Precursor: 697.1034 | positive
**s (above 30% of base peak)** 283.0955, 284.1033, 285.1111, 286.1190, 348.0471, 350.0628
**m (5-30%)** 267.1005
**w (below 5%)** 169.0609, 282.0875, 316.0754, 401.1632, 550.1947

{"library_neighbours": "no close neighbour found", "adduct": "[M+H]+", "formula": "C30H28N6O6S4", "fragments": "350.0628 C15H16N3O3S2+, 348.0471 C15H14N3O3S2+, 169.0609 C7H9N2O3+", "smiles": "CN1C(=O)C23CC4(C56CC78SSC(CO)(C(=O)N7C5Nc5ccccc56)N(C)C8=O)c5ccccc5NC4N2C(=O)C1(CO)SS3", "name": "Chaetocin", "reported_from": "Chaetomium virescens, Chaetomium minutum", "instrument": "Orbitrap ID-X", "collision_energy": "NCE 20%"}
